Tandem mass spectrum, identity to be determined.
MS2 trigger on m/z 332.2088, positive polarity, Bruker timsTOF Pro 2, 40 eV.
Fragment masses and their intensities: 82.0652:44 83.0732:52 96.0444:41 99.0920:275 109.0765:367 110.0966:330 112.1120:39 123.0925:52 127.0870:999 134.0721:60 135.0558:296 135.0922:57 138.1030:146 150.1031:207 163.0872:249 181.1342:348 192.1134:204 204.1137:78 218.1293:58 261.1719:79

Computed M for [M+H]+: 332.2088 - 1.0073 = 331.2015
10 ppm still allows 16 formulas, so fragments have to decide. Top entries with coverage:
C14H26FN5O3 -1.3 ppm, 74%
C17H25N5O2 +2.1 ppm, 100%
C15H30N3O3P -2.9 ppm, 76%
C14H29N5O2S -8.1 ppm, 74%
C15H24F3N5 +9.5 ppm, 75%
Consensus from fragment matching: C17H25N5O2 (+2.1 ppm error, RDBE 8).
The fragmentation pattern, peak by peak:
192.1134 C10H14N3O+, loss of C7H12N2O
181.1342 C10H17N2O+, loss of C7H9N3O
163.0872 C9H11N2O+, loss of C8H15N3O
150.1031 C8H12N3+, loss of C9H14N2O2
135.0558 C7H7N2O+, loss of C10H19N3O
127.0870 C6H11N2O+, loss of C11H15N3O
110.0966 C7H12N+, loss of C10H14N4O2
109.0765 C6H9N2+, loss of C11H17N3O2
99.0920 C5H11N2+, loss of C12H15N3O2
Match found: C17H25N5O2 / CN1CCC(N2CCC(NC(=O)c3cc4n(n3)CCC4)CC2)C1=O
Stereochemistry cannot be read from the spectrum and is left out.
